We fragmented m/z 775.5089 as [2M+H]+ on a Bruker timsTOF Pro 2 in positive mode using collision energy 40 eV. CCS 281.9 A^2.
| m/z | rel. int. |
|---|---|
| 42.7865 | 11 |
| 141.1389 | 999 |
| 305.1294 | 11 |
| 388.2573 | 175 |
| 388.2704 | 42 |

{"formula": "C22H33N3O3", "rdbe": "8", "smiles": "COc1ccc(C2(CNC(=O)N3CCN4CCCCC4C3)CCOCC2)cc1"}
